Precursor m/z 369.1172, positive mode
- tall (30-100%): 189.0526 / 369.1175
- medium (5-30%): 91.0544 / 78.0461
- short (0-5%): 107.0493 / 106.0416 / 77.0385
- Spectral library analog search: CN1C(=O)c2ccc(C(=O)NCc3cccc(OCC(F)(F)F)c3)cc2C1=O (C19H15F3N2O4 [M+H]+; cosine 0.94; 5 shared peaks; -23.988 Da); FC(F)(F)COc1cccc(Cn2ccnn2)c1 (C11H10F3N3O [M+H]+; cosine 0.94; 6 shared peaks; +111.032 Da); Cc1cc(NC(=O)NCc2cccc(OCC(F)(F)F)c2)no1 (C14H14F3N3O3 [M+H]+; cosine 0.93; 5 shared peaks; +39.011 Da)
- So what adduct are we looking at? [M+H]+
- Computed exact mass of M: 368.1096
- Which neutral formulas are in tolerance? C16H15F3N4O3 (+0.8 ppm), C9H21ClF3N6O2P (-1.4 ppm), C15H22F2O6S (-1.6 ppm), C15H20ClF3N2O3 (-4.2 ppm); 126 CHNOPSFCl formulas within 10 ppm
- So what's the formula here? C16H15F3N4O3
- Can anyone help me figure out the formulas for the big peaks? 189.0526 C9H8F3O+, 107.0493 C7H7O+, 91.0544 C7H7+
- The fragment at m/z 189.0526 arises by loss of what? C7H8N4O2
- Give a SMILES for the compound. Cn1c(=O)c2c(ncn2Cc2cccc(OCC(F)(F)F)c2)n(C)c1=O
- Instrument: Bruker timsTOF Pro 2
- Energy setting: 20/40/60 eV combined
- CCS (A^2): 183.2
